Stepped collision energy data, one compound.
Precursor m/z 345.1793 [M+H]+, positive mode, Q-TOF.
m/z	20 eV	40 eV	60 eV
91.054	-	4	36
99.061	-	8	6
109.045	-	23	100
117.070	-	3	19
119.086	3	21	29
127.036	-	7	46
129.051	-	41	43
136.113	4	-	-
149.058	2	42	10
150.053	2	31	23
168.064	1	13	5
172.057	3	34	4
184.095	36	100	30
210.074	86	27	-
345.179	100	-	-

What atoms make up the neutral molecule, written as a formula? C17H23F3N2O2
Structure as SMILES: c1c(C)cccc1CCNC(=O)N1CCC(C(O)C(F)(F)F)CC1
Q: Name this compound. N-[2-(3-methylphenyl)ethyl]-4-(2,2,2-trifluoro-1-hydroxyethyl)piperidine-1-carboxamide
